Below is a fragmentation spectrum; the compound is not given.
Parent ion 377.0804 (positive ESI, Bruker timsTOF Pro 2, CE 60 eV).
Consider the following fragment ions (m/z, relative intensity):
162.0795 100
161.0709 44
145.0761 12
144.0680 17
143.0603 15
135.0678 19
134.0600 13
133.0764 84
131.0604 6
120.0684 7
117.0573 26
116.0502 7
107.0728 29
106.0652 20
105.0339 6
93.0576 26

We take [M+H]+, so the intact neutral weighs 377.0804 - 1.0073 = 376.0731 Da.
Of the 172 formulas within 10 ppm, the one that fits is C17H16N2O6S (+0.6 ppm, RDBE 11).
Peak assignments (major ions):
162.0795 C9H10N2O+, loss of C8H7O5S
161.0709 C9H9N2O+, loss of C8H8O5S
133.0764 C8H9N2+, loss of C9H8O6S
117.0573 C8H7N+, loss of C9H10NO6S
107.0728 C7H9N+, loss of C10H8NO6S
106.0652 C7H8N+, loss of C10H9NO6S
93.0576 C6H7N+, loss of C11H10NO6S
Annotated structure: 4-methoxy-3-[(2-oxo-1,2,3,4-tetrahydroquinolin-6-yl)sulfamoyl]benzoic acid (C17H16N2O6S), COc1ccc(C(=O)O)cc1S(=O)(=O)Nc1ccc2c(c1)CCC(=O)N2
